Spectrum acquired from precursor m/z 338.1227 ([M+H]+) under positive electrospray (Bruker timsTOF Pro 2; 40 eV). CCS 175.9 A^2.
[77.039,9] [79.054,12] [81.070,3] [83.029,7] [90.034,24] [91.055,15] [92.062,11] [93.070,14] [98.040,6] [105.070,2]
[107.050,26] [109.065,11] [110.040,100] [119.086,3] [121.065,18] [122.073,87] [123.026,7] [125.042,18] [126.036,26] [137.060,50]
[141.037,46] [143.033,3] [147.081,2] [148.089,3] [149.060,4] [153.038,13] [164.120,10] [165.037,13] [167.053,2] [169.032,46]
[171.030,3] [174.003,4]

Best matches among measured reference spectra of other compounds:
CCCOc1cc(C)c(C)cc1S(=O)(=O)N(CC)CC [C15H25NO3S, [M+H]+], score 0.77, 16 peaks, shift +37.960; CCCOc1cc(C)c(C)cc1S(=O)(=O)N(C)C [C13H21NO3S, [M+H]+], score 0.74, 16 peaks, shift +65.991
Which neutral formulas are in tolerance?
C17H20FNO3S (+1.9 ppm), C12H24ClN5S2 (-2.2 ppm), C12H20F5NO2S (+5.7 ppm), C10H21ClN7O2P (-8.5 ppm); 61 CHNOPSFCl formulas within 10 ppm
Deduce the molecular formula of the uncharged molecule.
C17H20FNO3S
What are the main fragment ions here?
165.037 C9H9OS+, 125.042 C7H9S+, 122.073 C8H10O+, 121.065 C8H9O+, 110.040 C6H5FN+, 93.070 C7H9+, 91.055 C7H7+, 90.034 C6H4N+
Proposed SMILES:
CCCOc1cc(C)c(C)cc1S(=O)(=O)Nc1ccccc1F
